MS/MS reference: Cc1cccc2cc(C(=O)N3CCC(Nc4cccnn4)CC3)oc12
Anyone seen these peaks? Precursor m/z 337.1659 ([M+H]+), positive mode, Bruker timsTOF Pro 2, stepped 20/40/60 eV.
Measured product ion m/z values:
77.039, 4
96.057, 6
103.055, 29
159.045, 100
205.109, 6
242.118, 11
337.167, 50
